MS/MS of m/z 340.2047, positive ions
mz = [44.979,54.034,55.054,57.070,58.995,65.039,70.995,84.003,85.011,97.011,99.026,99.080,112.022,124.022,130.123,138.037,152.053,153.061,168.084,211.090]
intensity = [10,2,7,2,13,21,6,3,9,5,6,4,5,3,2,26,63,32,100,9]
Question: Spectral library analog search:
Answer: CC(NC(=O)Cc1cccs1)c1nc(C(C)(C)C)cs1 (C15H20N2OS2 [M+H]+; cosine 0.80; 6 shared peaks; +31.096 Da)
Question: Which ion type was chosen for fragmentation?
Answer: [M+H]+
Question: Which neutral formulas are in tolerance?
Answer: C15H31FNO4P (-0.1 ppm), C17H29N3O2S (-1.8 ppm), C25H25N (-3.8 ppm), C10H29N9S2 (-3.9 ppm); 13 CHNOPSFCl formulas within 5 ppm
Question: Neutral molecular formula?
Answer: C17H29N3O2S
Question: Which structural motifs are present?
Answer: urea; thiazole
Question: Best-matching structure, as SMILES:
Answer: CC(NC(=O)N(C)CC1CCOCC1)c1nc(C(C)(C)C)cs1
Question: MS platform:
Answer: Orbitrap ID-X, MSn scans merged into one pseudo-MS2
Question: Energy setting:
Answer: stepped or merged NCE 20/30/40/60
